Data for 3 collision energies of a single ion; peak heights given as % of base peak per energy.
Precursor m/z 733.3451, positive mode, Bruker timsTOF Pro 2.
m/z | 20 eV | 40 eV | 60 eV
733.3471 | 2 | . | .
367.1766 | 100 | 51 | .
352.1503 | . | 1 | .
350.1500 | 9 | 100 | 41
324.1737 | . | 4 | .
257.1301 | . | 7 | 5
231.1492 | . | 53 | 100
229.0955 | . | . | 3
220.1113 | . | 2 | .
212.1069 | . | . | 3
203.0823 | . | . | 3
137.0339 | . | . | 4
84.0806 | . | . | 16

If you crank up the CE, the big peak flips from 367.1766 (C20H23N4O3+) to 231.1492 (C14H19N2O+).
Question: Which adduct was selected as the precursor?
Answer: [2M+H]+
Question: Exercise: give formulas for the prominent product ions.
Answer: 367.1766 C20H23N4O3+, 350.1500 C20H20N3O3+, 231.1492 C14H19N2O+, 84.0806 C5H10N+
Question: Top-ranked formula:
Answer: C20H22N4O3
Question: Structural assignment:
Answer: COc1ccc2[nH]cc(C3CCN(C(=O)c4cc(C(N)=O)c[nH]4)CC3)c2c1
Question: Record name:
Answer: 5-[4-(5-methoxy-1H-indol-3-yl)piperidine-1-carbonyl]-1H-pyrrole-3-carboxamide
